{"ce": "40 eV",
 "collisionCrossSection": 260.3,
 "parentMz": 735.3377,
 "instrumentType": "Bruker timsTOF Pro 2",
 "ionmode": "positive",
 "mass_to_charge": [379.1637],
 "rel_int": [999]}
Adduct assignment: [2M+Na]+
Based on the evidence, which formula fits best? C20H24N2O4
Main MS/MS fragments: 379.1637 C20H24N2NaO4+
